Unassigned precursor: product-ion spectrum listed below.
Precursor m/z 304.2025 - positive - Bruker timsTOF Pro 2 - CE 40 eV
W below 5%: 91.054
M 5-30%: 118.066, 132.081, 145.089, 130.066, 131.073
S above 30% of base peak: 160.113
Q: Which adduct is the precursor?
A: [M+H]+
Q: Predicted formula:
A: C17H25N3O2
Q: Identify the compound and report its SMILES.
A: CCNC(=O)CNC(=O)CCN1c2ccccc2CCC1C
Q: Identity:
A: N-[(ethylcarbamoyl)methyl]-3-(2-methyl-1,2,3,4-tetrahydroquinolin-1-yl)propanamide
